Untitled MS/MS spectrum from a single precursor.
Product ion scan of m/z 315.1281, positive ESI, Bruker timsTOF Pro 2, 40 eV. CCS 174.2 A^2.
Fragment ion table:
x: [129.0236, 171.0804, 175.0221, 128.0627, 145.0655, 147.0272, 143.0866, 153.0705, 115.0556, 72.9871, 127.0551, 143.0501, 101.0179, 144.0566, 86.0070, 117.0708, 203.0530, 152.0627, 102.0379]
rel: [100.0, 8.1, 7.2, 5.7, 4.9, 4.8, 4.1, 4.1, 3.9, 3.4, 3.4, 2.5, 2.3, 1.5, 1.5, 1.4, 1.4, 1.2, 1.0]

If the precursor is [M+H]+, then M = 315.1281 - 1.0073 = 314.1208 Da.
Even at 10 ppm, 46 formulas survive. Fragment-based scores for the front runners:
C8H20ClFN8S +1.3 ppm, 97%
C13H19FN4O2S -1.4 ppm, 100%
C16H18N4OS +2.2 ppm, 100%
Parsimony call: C16H18N4OS (+2.2 ppm, RDBE 10) beats C13H19FN4O2S, which covers the fragments equally but needs more heteroatom kinds.
Sub-formulas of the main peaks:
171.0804 C12H11O+, loss of C4H8N4S
153.0705 C12H9+, loss of C4H10N4OS
145.0655 C10H9O+, loss of C6H10N4S
143.0866 C11H11+, loss of C5H8N4OS
129.0236 C3H5N4S+, loss of C13H14O
128.0627 C10H8+, loss of C6H11N4OS
127.0551 C10H7+, loss of C6H12N4OS
115.0556 C9H7+, loss of C7H12N4OS
The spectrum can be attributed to 5-{[2-(naphthalen-1-yloxy)ethyl]sulfanyl}-1-(propan-2-yl)-1H-1,2,3,4-tetrazole, C16H18N4OS, CC(C)n1nnnc1SCCOc1cccc2ccccc12.
